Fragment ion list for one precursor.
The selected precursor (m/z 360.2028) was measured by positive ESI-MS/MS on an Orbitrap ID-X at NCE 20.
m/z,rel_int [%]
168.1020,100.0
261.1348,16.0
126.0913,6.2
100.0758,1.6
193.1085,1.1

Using [M+H]+, the arithmetic 360.2028 - 1.0073 gives 359.1955 Da for M.
Considering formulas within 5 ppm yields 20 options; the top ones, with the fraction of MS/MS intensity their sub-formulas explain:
C18H25N5O3 -0.6 ppm, 100%
C18H33NO2S2 +0.7 ppm, 100%
C12H26N9O2P +2.3 ppm, 100%
Equal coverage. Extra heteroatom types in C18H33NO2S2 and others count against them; C18H25N5O3 stands (-0.6 ppm, RDBE 9).
Product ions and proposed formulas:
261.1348 C13H17N4O2+, loss of C5H9NO
168.1020 C9H14NO2+, loss of C9H12N4O
126.0913 C7H12NO+, loss of C11H14N4O2
Fragments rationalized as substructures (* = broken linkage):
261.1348 *C(C)CC(=O)Nc1nn(C)c2cc(C)n(C)c(=O)c12
168.1020 *C(=O)CC(C)N1CCCCC1=O
126.0913 *C(C)N1CCCCC1=O
The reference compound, Cc1cc2c(c(NC(=O)CC(C)N3CCCCC3=O)nn2C)c(=O)n1C, has the formula C18H25N5O3.
No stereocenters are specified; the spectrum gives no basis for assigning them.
